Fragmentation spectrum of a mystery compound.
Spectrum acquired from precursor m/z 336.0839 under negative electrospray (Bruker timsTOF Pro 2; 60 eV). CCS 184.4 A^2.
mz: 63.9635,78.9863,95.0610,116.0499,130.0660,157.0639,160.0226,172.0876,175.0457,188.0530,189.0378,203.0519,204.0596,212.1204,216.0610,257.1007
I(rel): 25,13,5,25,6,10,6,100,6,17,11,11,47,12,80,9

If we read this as [M-H]-, the neutral should be 336.0839 + 1.0073 = 337.0912 Da.
Accurate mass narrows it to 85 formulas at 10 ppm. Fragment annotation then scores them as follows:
C12H17F2N3O4S +1.2 ppm, 100%
C15H19N3O2S2 -2.1 ppm, 100%
C17H20ClNO2S +2.5 ppm, 99%
C16H20NO3PS +3.0 ppm, 99%
Rather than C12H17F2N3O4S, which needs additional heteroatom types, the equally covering C15H19N3O2S2 is selected (-2.1 ppm, RDBE 8).
Fragments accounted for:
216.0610 C11H10N3S-, loss of C4H8O2S
204.0596 C10H10N3S-, loss of C5H8O2S
172.0876 C10H10N3-, loss of C5H8O2S2
78.9863 CH3O2S-, loss of C14H15N3S
63.9635 O2S-, loss of C15H18N3S
For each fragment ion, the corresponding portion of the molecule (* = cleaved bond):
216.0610 *CSc1nnc(-c2ccc(CC)cc2)[nH]1
204.0596 *Sc1nnc(-c2ccc(CC)cc2)[nH]1
172.0876 *c1nnc(-c2ccc(CC)cc2)[nH]1
All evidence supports C15H19N3O2S2 with the connectivity CCc1ccc(-c2nnc(SCC3(C)CS(=O)(=O)C3)[nH]2)cc1.
